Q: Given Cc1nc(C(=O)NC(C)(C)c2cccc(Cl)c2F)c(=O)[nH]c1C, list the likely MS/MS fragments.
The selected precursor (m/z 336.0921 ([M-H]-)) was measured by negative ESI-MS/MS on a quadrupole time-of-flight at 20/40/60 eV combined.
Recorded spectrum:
123.056 (56), 128.991 (25), 148.052 (999), 165.067 (21), 167.027 (26), 206.094 (52), 336.092 (729)
CCS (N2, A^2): 183.0
